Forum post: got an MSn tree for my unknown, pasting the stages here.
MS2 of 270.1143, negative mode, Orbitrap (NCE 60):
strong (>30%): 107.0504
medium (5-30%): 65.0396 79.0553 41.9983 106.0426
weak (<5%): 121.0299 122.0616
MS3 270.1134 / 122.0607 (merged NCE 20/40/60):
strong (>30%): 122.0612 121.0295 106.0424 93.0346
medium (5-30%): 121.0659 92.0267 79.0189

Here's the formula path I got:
C16H16NO3-, minus C9H8O2 gives C7H8NO-
1. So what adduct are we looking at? [M-H]-
2. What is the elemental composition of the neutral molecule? C16H17NO3
3. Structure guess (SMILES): COc1cccc(CNC(=O)Cc2cccc(O)c2)c1
